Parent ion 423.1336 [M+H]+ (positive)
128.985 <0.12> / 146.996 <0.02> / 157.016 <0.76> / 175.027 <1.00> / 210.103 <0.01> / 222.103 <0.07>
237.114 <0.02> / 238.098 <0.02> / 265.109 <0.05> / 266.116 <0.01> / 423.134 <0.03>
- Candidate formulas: C17H28FN2O3PS2 (+0.1 ppm), C24H20F2N2OS (-0.3 ppm), C18H28ClFN2O2S2 (-0.4 ppm), C21H19ClN6O2 (+1.2 ppm); 114 CHNOPSFCl formulas within 5 ppm
- Which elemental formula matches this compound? C21H19ClN6O2
- Exercise: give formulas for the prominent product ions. 222.103 C14H12N3+; 157.016 C6H6ClN2O+; 128.985 C4H2ClN2O+
- Give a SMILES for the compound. C1CN(C(=O)c2nn(CC)cc2Cl)Cc2nc3cc(-c4ccccc4)[nH]n3c(=O)c21
- Instrument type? Orbitrap ID-X
- Which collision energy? 45% (normalized)
